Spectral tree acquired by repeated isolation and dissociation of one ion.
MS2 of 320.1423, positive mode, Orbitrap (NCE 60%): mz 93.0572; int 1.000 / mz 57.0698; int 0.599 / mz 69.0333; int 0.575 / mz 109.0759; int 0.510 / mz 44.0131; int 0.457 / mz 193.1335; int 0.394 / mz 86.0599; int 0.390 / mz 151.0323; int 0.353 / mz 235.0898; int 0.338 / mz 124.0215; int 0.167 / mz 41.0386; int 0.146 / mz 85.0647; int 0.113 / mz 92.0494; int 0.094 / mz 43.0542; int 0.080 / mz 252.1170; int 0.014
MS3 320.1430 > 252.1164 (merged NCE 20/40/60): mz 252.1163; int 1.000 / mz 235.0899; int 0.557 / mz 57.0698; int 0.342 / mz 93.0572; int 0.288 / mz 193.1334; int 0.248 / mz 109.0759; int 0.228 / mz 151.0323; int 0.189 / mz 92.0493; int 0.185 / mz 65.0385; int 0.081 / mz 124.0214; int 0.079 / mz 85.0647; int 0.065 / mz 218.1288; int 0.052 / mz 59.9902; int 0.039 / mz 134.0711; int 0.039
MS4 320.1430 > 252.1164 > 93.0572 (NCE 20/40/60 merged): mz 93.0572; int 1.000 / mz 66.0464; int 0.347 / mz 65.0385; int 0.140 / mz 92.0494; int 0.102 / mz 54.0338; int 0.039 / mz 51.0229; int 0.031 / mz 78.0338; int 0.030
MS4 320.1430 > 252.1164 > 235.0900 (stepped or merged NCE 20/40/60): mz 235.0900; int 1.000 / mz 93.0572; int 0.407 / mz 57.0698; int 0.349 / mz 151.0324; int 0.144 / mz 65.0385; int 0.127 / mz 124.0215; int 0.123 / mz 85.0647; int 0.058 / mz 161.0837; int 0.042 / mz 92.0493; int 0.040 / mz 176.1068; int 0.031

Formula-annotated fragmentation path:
C16H22N3O2S+ -(C4H4O)-> C12H18N3OS+ -(C6H11N2OS)-> C6H7N+
C16H22N3O2S+ -(C4H4O)-> C12H18N3OS+ -(H3N)-> C12H15N2OS+
1. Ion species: [M+H]+
2. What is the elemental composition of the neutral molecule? C16H21N3O2S
3. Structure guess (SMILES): CC(C)CC(=O)Nc1ccc(NC(=S)NC(=O)C2CC2)cc1
